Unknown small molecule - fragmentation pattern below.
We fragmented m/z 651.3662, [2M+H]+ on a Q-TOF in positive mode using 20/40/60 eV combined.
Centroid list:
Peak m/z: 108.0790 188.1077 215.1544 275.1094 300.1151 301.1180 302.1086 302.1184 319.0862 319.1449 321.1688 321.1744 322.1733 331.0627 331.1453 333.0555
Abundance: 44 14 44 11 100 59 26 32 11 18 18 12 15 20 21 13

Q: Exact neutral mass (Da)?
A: 325.1790
Q: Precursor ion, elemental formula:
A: C38H47N6O4+
Q: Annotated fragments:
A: 188.1077 C12H14NO+; 108.0790 C7H10N+
Q: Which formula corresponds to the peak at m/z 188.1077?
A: C12H14NO+
Q: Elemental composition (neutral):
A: C19H23N3O2
Q: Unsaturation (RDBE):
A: 10
Q: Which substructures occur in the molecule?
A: amide, lactam, benzene ring
Q: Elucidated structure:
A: CCn1ccc(CN(C)C(=O)CC2CC(=O)Nc3ccccc32)c1
